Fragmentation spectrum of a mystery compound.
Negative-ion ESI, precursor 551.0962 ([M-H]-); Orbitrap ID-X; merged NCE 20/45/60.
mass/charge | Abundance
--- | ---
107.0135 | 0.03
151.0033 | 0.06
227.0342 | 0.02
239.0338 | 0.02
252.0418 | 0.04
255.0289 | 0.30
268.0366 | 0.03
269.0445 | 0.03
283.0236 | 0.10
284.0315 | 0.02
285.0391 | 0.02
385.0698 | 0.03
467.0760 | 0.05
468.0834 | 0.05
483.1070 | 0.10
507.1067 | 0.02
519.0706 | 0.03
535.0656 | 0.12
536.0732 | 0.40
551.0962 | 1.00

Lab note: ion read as [M-H]-, so M = 551.0962 + 1.0073 = 552.1035 Da.
400 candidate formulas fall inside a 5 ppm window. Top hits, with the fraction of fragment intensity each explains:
C21H21ClF4N4O7 0.0 ppm, 52%
C16H21FN8O11S 0.0 ppm, 51%
C20H21F4N4O8P +0.3 ppm, 54%
C29H19F3O8 +0.5 ppm, 54%
C31H20O10 -3.9 ppm, 100%
C31H20O10 accounts for the largest share of fragment intensity and is selected (-3.9 ppm, RDBE 22).
Working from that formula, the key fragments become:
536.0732 C30H16O10-, loss of a methyl radical (CH3)
535.0656 C30H15O10-, loss of CH4
283.0236 C15H7O6-, loss of C16H12O4
269.0445 C15H9O5-, loss of C16H10O5
255.0289 C14H7O5-, loss of C17H12O5
252.0418 C15H8O4-, loss of C16H11O6
151.0033 C7H3O4-, loss of C24H16O6; flavonoid A-ring RDA ion (1,3A-)
Classification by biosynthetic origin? Shikimates and Phenylpropanoids / Flavonoids
So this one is 4'-O-Methylochnaflavone, C31H20O10, with SMILES COc1ccc(-c2cc(=O)c3c(O)cc(O)cc3o2)cc1Oc1ccc(-c2cc(=O)c3c(O)cc(O)cc3o2)cc1.
Similar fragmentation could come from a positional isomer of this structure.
